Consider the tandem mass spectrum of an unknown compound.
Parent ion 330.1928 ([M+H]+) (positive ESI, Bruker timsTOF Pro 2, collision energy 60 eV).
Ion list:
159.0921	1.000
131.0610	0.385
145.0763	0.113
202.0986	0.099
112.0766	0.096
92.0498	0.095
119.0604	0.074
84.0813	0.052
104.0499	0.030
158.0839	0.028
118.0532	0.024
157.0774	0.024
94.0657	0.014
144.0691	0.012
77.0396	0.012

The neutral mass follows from [M+H]+ as 330.1928 - 1.0073 = 329.1855 Da.
Candidate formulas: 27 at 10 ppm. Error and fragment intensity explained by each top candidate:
C17H23N5O2 +1.1 ppm, 100%
C14H24FN5O3 -2.4 ppm, 22%
C15H28N3O3P -4.0 ppm, 21%
C15H22F3N5 +8.5 ppm, 94%
C12H21F2N9 -9.9 ppm, 94%
The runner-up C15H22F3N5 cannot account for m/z 112.0766, which C17H23N5O2 explains as C6H10NO+.
On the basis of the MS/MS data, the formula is C17H23N5O2 (+1.1 ppm; 9 rings and double bonds).
Explained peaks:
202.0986 C11H12N3O+, loss of C6H12N2O
159.0921 C10H11N2+, loss of C7H13N3O2
145.0763 C9H9N2+, loss of C8H15N3O2
131.0610 C8H7N2+, loss of C9H17N3O2
119.0604 C7H7N2+, loss of C10H17N3O2
112.0766 C6H10NO+, loss of C11H14N4O
92.0498 C6H6N+, loss of C11H18N4O2
Structural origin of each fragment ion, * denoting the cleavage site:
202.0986 *C(=O)NCCCc1nc2ccccc2[nH]1
159.0921 *CCCc1nc2ccccc2[nH]1
145.0763 *CCc1nc2ccccc2[nH]1
131.0610 *Cc1nc2ccccc2[nH]1
The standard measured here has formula C17H23N5O2 and structure C(=O)(NCCCc1nc2ccccc2[nH]1)N1CCC(C(N)=O)CC1.
Positional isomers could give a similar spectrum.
